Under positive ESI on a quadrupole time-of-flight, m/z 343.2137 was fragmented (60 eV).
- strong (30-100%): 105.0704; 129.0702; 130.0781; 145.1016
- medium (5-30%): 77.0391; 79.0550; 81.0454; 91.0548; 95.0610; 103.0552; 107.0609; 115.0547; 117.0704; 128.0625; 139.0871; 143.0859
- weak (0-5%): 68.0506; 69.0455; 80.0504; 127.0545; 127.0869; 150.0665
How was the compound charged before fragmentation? [M+H]+. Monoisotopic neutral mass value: 342.2056. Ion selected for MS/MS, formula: C19H27N4O2+. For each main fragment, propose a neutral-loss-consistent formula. 145.1016 C11H13+; 130.0781 C10H10+; 129.0702 C10H9+; 117.0704 C9H9+; 105.0704 C8H9+. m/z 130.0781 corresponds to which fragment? C10H10+. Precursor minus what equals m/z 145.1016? C8H14N4O2. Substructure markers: 91.0548 = benzyl/tropylium. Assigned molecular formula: C19H26N4O2. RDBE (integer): 9. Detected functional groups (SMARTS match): methoxy; urea; benzene ring; pyrazole. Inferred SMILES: COCCn1cc(CNC(=O)NC2c3cc(C)ccc3CC2C)cn1.
